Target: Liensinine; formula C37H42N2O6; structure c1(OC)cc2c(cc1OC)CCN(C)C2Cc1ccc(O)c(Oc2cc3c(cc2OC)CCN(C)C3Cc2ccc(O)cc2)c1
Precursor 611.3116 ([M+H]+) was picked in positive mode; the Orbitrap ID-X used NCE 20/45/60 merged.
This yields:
tall [30-100%]: 611.3110 [C37H43N2O6+]; 206.1175 [C12H16NO2+] | medium [5-30%]: 489.2395 [C29H33N2O5+]; 252.1146 [C17H16O2+]; 190.0860 [C11H12NO2+]; 189.0909 [C12H13O2+]; 176.1069 [C11H14NO+]; 107.0487 [C7H7O+]
